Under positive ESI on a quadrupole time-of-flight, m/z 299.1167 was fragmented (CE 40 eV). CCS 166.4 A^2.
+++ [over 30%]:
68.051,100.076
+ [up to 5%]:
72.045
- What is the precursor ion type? [M+H]+
- Possible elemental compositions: C15H14F4N2 (+0.4 ppm), C9H16F2N4O5 (+1.8 ppm), C14H19ClN2O3 (+3.4 ppm); 36 CHNOPSFCl formulas within 10 ppm
- Proposed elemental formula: C14H19ClN2O3
- Fragment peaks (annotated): 100.076 C5H10NO+, 68.051 C4H6N+
- What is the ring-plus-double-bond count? 6
- Which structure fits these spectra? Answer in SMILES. COC1CNC(C(=O)NCCOc2ccc(Cl)cc2)C1
